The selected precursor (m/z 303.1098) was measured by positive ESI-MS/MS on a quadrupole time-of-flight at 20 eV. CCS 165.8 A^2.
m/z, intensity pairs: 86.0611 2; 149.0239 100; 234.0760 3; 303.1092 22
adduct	[M+H]+
formula	C14H14N4O4
precursor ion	C14H15N4O4+
fragments	149.0239 C8H5O3+
smiles	O=C(c1cccc2c1OCO2)N1CCOCC1c1nc[nH]n1
